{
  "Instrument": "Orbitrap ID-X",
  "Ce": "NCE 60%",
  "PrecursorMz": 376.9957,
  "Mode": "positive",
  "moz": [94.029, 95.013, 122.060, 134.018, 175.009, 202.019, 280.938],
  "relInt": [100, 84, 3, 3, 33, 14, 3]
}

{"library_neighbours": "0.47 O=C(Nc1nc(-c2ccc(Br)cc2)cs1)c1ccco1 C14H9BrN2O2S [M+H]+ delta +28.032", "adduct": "[M+H]+", "neutral_mass": "375.9881", "formula": "C16H13BrN2O2S", "smiles": "CCN(C(=O)c1ccco1)c1nc(-c2ccc(Br)cc2)cs1"}
